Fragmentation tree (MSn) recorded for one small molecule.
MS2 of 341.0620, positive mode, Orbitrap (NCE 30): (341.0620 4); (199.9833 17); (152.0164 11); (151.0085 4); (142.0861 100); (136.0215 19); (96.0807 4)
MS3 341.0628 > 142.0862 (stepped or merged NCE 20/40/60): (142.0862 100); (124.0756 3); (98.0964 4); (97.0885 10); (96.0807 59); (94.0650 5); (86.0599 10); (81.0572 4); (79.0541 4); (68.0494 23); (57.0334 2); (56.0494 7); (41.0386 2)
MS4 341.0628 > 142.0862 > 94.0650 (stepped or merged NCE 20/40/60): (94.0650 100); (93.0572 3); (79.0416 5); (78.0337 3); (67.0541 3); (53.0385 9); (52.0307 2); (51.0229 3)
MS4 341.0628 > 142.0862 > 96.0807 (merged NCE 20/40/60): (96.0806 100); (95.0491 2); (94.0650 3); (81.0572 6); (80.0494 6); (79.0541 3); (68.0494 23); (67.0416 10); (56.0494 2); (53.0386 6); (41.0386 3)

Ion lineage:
C14H17N2O4S2+ -(C7H5NO2S2)-> C7H12NO2+ -(CH4O2)-> C6H8N+
C14H17N2O4S2+ -(C7H5NO2S2)-> C7H12NO2+ -(CH2O2)-> C6H10N+
ADDUCT: [M+H]+
FORMULA: C14H16N2O4S2
SMILES: CCC1C(C(=O)O)CCN1S(=O)(=O)c1cnc2ccsc2c1
